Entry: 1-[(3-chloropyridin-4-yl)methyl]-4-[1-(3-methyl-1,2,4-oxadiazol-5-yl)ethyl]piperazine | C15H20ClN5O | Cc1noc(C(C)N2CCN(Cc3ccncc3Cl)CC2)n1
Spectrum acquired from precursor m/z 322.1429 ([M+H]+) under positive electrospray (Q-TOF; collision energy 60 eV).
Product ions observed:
>30%: [97.077 [C5H9N2+], 126.011 [C6H5ClN+]]
5-30%: [83.061 [C4H7N2+], 84.081 [C5H10N+], 90.035 [C6H4N+], 91.042 [C6H5N+], 99.000, 112.100 [C6H12N2+], 140.027 [C7H7ClN+], 181.053 [C9H10ClN2+]]
Collision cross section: 177.3
